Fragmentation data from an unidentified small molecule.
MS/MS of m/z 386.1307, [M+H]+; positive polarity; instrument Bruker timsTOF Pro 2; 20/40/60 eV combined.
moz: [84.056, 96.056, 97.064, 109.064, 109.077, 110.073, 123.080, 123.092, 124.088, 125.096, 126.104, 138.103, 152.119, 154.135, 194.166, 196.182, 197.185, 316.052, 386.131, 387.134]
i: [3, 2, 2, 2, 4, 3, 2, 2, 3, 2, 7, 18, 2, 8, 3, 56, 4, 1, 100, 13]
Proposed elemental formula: C17H24ClN3O3S
Structure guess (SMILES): CC(C)CCn1ncc(NS(=O)(=O)c2cccc(Cl)c2O)c1C(C)C
